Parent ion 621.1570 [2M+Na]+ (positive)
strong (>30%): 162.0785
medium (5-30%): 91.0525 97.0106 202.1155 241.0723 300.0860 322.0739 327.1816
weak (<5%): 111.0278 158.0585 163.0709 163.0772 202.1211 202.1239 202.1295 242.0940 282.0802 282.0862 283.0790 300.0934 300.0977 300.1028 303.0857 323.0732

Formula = C14H13N5OS
Fragments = 322.0739 C14H13N5NaOS+, 97.0106 C5H5S+
Rdbe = 11
Smiles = s1ccc(CCC(=O)Nc2nnc(-c3ccccn3)[nH]2)c1
Name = N-[5-(pyridin-2-yl)-4H-1,2,4-triazol-3-yl]-3-(thiophen-3-yl)propanamide
Instrument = Bruker timsTOF Pro 2
Collision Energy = 60 eV
Ccs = 237.5
